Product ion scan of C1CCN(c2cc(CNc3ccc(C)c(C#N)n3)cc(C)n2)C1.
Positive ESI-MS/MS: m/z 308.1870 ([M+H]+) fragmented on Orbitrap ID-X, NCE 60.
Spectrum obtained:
- high, 30-100%: 176.131 [C11H16N2+]
- mid, 5-30%: 70.065 [C4H8N+],134.084 [C8H10N2+],147.091 [C9H11N2+],148.099 [C9H12N2+],163.123 [C10H15N2+],174.115 [C11H14N2+],175.123 [C11H15N2+]
